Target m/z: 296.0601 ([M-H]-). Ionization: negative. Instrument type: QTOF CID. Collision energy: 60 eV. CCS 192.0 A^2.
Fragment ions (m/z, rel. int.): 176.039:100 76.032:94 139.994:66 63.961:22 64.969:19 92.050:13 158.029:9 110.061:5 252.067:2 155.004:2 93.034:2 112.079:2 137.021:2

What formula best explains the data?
C13H15NO5S
Which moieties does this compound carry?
carboxylic acid; sulfonamide; benzene ring
Write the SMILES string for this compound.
O=C(O)c1ccc(S(=O)(=O)NC2CC3CCC2O3)cc1
